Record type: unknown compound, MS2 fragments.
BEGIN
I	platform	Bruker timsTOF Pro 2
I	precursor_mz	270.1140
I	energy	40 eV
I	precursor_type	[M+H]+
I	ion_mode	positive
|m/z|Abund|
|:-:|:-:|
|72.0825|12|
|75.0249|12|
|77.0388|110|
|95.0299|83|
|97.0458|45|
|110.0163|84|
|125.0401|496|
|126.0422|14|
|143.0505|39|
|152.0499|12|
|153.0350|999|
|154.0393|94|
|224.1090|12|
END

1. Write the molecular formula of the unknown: C13H16FNO4
2. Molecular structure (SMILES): COc1cc(C(=O)NCC(C)(C)C(=O)O)ccc1F
